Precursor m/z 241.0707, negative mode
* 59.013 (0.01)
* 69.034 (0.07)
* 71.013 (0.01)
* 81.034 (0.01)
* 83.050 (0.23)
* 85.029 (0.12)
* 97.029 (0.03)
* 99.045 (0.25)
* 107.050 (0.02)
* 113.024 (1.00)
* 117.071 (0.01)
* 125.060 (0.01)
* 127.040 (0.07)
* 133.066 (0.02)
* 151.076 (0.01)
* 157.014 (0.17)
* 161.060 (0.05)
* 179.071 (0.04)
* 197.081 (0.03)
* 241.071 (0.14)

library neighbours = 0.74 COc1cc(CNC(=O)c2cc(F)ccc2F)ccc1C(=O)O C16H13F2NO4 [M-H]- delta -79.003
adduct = [M-H]-
formula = C11H14O6
fragments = 157.014 C6H5O5-; 113.024 C5H5O3-; 99.045 C5H7O2-; 85.029 C4H5O2-; 83.050 C5H7O-
class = Furanones
np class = Polyketides; Cyclic polyketides; Fungal cyclic polyketides (Miscellaneous)
smiles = CC=CC1OC2=C(C(=O)OC2(C)O)C(O)C1O
name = Massarilactone D
reported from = Carpobrotus edulis
instrument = Orbitrap ID-X
collision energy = 15% (normalized)
